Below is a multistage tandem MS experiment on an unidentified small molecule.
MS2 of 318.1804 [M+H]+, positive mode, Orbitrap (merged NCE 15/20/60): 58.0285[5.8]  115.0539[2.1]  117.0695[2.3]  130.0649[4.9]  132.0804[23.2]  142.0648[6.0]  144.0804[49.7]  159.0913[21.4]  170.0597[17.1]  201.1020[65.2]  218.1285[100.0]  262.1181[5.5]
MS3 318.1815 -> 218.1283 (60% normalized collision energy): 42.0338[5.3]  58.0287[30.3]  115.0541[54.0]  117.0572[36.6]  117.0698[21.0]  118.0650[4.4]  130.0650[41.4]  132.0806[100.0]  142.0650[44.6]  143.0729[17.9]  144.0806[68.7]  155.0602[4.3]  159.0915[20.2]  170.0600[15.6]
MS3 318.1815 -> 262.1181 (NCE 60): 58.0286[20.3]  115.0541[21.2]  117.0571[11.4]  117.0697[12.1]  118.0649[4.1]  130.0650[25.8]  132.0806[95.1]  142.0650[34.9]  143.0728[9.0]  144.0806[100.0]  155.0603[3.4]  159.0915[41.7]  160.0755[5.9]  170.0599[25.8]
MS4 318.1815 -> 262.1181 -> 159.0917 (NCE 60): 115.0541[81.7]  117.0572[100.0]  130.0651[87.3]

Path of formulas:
C17H24N3O3+ -(C5H8O2)-> C12H16N3O+
C17H24N3O3+ -(C4H8)-> C13H16N3O3+ -(C3H5NO3)-> C10H11N2+
{"formula": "C17H23N3O3", "smiles": "CNC(=O)C(Cc1c[nH]c2ccccc12)NC(=O)OC(C)(C)C"}
